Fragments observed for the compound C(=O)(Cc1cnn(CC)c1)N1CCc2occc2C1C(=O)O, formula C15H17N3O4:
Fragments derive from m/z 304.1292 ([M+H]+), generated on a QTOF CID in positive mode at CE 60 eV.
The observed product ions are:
Tall [above 30% of base peak]: [81.0459	109.0770]
Medium [5-30%]: [95.0615	122.0608	127.0507	137.0722]
Short [below 5%]: [77.0395	80.0508	82.0664	94.0663	95.0500	109.0411]
